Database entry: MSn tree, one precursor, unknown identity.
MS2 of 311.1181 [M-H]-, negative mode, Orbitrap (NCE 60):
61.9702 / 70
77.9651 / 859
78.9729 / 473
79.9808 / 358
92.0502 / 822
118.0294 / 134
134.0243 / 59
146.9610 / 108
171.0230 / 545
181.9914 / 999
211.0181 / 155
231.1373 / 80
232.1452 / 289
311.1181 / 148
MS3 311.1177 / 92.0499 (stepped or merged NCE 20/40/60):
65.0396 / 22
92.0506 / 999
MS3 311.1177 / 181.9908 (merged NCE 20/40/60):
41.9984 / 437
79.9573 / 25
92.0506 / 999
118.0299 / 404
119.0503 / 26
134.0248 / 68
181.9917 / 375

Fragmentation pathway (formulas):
C13H19N4O3S-, minus C7H13N3O3S gives C6H6N-
C13H19N4O3S-, minus C6H15N3 gives C7H4NO3S-
FORMULA: C13H20N4O3S
SMILES: CN1CCN(CC(=O)Nc2ccc(S(N)(=O)=O)cc2)CC1
NAME: 2-(4-methylpiperazin-1-yl)-N-(4-sulfamoylphenyl)acetamide
